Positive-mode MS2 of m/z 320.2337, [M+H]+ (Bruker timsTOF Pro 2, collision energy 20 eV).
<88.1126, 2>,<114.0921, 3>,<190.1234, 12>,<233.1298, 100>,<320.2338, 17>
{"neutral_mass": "319.2260", "candidate_formulas": "C18H29N3O2 (+1.4 ppm), C17H34ClNO2 (-4.3 ppm), C16H28F3N3 (+9.1 ppm), C15H33N3O2S (-9.2 ppm), C14H25N9 (+9.8 ppm); 11 CHNOPSFCl formulas within 10 ppm", "formula": "C18H29N3O2", "fragments": "233.1298 C13H17N2O2+; 190.1234 C12H16NO+; 114.0921 C6H12NO+", "smiles": "N(CC)(CCC)C(=O)NC1CCCN(c2cccc(OC)c2)C1"}
